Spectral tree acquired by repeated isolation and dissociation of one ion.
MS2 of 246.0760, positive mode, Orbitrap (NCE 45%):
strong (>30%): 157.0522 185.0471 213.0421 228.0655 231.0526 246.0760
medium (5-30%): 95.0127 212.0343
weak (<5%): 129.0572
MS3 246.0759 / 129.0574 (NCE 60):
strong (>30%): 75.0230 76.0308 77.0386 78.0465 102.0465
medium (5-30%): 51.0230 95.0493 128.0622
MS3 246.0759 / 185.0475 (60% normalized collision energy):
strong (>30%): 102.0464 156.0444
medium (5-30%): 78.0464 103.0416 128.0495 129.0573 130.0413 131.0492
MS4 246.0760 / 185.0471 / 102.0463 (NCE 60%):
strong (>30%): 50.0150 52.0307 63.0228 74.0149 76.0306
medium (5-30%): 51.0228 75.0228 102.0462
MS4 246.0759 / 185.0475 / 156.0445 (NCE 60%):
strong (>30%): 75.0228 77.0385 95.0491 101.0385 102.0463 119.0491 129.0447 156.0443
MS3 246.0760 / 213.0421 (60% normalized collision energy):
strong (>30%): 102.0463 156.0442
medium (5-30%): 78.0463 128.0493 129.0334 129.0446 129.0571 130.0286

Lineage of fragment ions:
C13H12NO4+, minus C2H5O2 gives C11H7NO2+, minus CHO gives C10H6NO+
C13H12NO4+, minus CH5O gives C12H7NO3+
- Ionization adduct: [M+H]+
- Identify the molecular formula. C13H11NO4
- In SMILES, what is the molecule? COc1ccccc1-c1ccc(C(=O)O)c(=O)[nH]1
